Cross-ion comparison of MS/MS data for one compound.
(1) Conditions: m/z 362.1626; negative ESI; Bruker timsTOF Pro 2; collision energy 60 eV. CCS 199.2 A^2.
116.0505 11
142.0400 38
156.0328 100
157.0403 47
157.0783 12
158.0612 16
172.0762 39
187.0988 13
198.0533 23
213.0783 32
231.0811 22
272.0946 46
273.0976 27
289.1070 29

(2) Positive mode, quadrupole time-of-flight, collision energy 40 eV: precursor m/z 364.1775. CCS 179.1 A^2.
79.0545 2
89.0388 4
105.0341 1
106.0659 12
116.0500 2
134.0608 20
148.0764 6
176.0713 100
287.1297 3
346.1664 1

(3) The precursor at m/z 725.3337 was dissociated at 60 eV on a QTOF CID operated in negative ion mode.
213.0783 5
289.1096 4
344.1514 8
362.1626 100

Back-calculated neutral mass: 363.1699 from 362.1626 as [M-H]-, 363.1702 from 364.1775 as [M+H]+, 363.1705 from 725.3337 as [2M-H]-.
Write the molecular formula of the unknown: C20H21N5O2
Interpreted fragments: from the [M-H]- precursor, 289.1070 C17H13N4O-; 272.0946 C16H10N5-; 213.0783 C11H9N4O-; 157.0403 C9H5N2O-; 142.0400 C8H4N3-
In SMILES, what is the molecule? CCc1n[nH]c(-c2ccccc2NC(=O)c2ccc(CNC(C)=O)cc2)n1
